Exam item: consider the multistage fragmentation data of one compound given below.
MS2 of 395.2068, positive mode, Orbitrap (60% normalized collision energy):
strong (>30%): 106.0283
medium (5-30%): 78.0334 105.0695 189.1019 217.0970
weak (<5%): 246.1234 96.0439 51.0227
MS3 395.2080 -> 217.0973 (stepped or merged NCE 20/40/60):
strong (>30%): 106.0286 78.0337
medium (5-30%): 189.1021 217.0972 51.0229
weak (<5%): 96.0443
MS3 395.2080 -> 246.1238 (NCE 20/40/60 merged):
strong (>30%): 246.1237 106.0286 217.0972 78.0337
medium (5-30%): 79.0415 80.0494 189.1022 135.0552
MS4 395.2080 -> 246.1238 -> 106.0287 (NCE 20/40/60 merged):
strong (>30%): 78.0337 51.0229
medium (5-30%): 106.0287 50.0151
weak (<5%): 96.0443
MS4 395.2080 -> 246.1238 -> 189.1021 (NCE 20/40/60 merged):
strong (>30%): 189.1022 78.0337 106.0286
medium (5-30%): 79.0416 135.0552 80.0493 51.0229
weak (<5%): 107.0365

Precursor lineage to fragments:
C22H27N4O3+ -(C10H14N2O)-> C12H13N2O2+
C22H27N4O3+ -(C9H11NO)-> C13H16N3O2+ -(C7H12N2O)-> C6H4NO+
C22H27N4O3+ -(C9H11NO)-> C13H16N3O2+ -(C2H3NO)-> C11H13N2O+
1. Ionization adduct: [M+H]+
2. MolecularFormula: C22H26N4O3
3. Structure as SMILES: O=C(CNC(=O)C1CCCN(C(=O)c2ccncc2)C1)NCCc1ccccc1
4. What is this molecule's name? N-(2-phenylethyl)-2-{[1-(pyridine-4-carbonyl)piperidin-3-yl]formamido}acetamide
